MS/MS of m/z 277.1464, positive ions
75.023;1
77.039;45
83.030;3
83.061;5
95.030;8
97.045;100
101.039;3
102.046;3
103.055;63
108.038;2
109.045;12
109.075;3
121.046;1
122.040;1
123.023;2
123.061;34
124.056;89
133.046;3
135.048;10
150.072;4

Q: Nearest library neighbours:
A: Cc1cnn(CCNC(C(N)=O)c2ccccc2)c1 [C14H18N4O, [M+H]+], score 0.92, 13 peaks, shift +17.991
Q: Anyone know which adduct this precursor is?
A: [M+H]+
Q: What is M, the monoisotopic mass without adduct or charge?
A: 276.1386
Q: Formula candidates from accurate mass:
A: C16H21ClN2 (-0.7 ppm), C14H17FN4O (+1.8 ppm), C12H22FN2O2P (-4.2 ppm), C9H17F5N4 (+6.5 ppm), C15H26Cl2 (-7.4 ppm); 16 CHNOPSFCl formulas within 10 ppm
Q: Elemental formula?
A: C14H17FN4O
Q: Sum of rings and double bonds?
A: 8
Q: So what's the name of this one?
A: 2-(4-fluorophenyl)-2-{[2-(4-methyl-1H-pyrazol-1-yl)ethyl]amino}acetamide
Q: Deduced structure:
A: Cc1cnn(CCNC(C(N)=O)c2ccc(F)cc2)c1
Q: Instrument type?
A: Bruker timsTOF Pro 2
Q: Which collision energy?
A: 60 eV
Q: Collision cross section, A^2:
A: 162.3
